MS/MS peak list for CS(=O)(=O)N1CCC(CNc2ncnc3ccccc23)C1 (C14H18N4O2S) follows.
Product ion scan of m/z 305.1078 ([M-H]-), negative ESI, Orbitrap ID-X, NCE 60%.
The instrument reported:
# intense
93.9964 [CH4NO2S-]; 144.0564 [C8H6N3-]; 227.1303 [C13H15N4-]
# moderate
63.9620 [O2S-]; 78.9729 [HNO2S-]; 78.9855 [CH3O2S-]; 117.0455; 142.0408 [C8H4N3-]; 225.1148 [C13H13N4-]
# faint
147.0561; 157.0643 [C9H7N3-]; 184.0878 [C11H10N3-]
